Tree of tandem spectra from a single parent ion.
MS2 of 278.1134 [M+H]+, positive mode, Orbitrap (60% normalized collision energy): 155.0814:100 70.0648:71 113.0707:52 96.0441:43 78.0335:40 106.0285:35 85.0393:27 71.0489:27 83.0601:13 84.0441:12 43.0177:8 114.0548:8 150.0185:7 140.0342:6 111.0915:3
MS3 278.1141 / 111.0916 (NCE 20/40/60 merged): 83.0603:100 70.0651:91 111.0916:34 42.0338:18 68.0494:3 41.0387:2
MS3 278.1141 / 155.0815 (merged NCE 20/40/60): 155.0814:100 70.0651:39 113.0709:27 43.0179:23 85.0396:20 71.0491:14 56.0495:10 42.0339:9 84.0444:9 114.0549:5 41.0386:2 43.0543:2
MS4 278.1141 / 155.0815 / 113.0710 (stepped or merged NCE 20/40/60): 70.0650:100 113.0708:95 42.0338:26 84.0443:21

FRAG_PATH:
C13H16N3O4+, minus C7H5NO4 gives C6H11N2+
C13H16N3O4+, minus C6H5NO2 gives C7H11N2O2+, minus C2H2O gives C5H9N2O+
Formula: C13H15N3O4
Smiles: CC(=O)NC1CCN(C(=O)c2ccc(C(=O)O)nc2)C1
